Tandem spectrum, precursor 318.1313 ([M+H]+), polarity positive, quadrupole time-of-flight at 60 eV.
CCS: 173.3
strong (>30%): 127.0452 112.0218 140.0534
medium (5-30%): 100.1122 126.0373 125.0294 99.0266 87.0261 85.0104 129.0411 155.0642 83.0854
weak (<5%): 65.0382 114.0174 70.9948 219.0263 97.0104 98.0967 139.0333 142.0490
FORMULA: C13H23N3O2S2
GROUPS: sulfonamide, piperidine, thiazole
SMILES: C(C)c1cnc(CCNS(=O)(=O)N2CCCC(C)C2)s1
